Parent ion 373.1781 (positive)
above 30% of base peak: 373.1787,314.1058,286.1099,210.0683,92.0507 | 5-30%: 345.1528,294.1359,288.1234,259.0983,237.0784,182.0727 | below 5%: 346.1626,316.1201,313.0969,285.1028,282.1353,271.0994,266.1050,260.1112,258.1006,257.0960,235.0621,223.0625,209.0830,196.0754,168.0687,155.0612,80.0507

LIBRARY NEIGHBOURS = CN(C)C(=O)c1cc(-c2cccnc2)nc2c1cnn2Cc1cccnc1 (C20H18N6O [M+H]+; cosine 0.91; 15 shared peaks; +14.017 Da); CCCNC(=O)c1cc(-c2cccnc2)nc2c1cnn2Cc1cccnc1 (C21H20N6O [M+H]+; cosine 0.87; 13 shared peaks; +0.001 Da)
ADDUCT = [M+H]+
NEUTRAL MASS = 372.1699
FORMULA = C21H20N6O
FRAGMENTS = 314.1058 C18H12N5O+, 286.1099 C17H12N5+, 92.0507 C6H6N+
GROUPS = amide; pyridine; pyrazole
SMILES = CCN(C)C(=O)c1cc(-c2cccnc2)nc2c1cnn2Cc1cccnc1
INSTRUMENT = Bruker timsTOF Pro 2
COLLISION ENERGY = 40 eV
CCS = 196.3
